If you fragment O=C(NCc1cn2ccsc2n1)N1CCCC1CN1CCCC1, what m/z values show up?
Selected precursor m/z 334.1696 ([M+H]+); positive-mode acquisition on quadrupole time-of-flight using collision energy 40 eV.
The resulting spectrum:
72.0806;72 C4H10N+
84.0808;873 C5H10N+
86.0964;28 C5H12N+
111.0013;30
112.0760;45 C6H10NO+
123.0445;214
128.1067;44
137.0174;1000 C6H5N2S+
153.1392;40 C9H17N2+
155.1548;222 C9H19N2+
166.0865;32
180.0229;81 C7H6N3OS+
181.1338;108 C10H17N2O+
263.0962;71 C12H15N4OS+
CCS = 180.7
